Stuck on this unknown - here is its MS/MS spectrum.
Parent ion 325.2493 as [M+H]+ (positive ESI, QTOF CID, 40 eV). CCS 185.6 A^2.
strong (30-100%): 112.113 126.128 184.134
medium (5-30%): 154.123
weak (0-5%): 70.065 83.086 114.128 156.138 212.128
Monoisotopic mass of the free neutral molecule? 324.2413. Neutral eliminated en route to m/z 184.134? C8H15NO. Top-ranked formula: C18H32N2O3. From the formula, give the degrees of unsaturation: 4. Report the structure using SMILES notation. CC1CC(C)CN(C(=O)COCC(=O)N2CC(C)CC(C)C2)C1. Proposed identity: 1-(3,5-dimethylpiperidin-1-yl)-2-[2-(3,5-dimethylpiperidin-1-yl)-2-oxoethoxy]ethan-1-one.
